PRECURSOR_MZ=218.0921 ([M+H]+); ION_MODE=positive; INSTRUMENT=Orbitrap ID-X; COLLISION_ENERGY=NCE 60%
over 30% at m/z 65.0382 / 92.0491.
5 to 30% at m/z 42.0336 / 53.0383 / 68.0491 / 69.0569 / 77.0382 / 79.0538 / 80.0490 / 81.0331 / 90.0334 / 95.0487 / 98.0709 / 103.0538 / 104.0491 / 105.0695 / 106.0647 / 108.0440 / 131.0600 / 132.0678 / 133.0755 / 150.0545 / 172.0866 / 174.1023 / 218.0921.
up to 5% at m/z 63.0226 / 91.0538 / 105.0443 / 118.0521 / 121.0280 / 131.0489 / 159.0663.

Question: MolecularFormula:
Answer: C11H11N3O2
Question: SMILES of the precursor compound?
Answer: Cc1nc(C)n(-c2ccc(C(=O)O)cc2)n1
